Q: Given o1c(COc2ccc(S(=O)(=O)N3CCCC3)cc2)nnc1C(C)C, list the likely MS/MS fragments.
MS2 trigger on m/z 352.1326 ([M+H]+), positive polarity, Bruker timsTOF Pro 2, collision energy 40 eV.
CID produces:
strong (>30%): 70.0659 93.0343 120.0449 125.0714 126.0793 130.0291 147.0557 156.9957 217.0976
medium (5-30%): 92.0502 109.0288 121.0286 146.0478 148.0398 174.0428 188.0947
